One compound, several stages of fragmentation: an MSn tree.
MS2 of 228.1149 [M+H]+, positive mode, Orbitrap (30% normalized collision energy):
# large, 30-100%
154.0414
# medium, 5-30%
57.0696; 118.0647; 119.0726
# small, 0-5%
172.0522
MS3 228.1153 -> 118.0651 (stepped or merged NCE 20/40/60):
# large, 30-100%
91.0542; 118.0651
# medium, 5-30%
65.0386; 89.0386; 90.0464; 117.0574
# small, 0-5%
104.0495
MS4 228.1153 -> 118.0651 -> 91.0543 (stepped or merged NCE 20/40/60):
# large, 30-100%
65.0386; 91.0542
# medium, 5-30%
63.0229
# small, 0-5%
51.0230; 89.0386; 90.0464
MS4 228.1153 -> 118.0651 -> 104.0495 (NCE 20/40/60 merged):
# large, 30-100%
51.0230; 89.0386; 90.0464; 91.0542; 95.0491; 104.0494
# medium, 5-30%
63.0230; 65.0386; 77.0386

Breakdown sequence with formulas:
C12H19ClNO+ -(C4H11ClO)-> C8H8N+ -(CHN)-> C7H7+
C12H19ClNO+ -(C4H11ClO)-> C8H8N+ -(CH2)-> C7H6N+
1. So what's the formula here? C12H18ClNO
2. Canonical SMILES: c1cccc(C(O)CNC(C)(C)C)c1Cl
